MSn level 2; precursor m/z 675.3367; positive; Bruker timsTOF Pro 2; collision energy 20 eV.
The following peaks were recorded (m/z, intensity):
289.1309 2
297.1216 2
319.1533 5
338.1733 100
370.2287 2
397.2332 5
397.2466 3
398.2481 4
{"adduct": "[2M+H]+", "formula": "C17H19N7O"}
